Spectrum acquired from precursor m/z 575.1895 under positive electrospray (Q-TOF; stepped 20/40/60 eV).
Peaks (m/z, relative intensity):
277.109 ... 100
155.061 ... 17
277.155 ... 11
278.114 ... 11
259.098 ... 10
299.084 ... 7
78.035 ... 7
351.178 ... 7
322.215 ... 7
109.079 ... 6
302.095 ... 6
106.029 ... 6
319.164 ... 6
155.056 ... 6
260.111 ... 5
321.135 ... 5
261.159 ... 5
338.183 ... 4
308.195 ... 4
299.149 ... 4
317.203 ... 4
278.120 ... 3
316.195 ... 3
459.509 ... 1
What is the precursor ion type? [2M+Na]+. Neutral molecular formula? C16H12N4O. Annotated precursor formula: C32H24N8NaO2+. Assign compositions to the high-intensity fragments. 259.098 C16H11N4+, 155.061 C10H7N2+, 78.035 C5H4N+. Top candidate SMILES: O=C(Nc1ccc(-c2ccccn2)cn1)c1cccnc1.
